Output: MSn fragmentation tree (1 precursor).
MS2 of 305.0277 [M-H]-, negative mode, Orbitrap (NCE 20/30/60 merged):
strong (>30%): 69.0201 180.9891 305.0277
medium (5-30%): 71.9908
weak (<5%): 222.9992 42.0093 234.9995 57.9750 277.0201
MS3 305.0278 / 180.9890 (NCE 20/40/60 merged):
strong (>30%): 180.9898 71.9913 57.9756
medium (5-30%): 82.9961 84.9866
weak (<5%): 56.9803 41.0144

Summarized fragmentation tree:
C11H9N6OS2-, minus C4H4N4O gives C7H5N2S2-
Q: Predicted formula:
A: C11H10N6OS2
Q: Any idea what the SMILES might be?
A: c1(NC(=O)CCn2cnnn2)nc(-c2cccs2)cs1
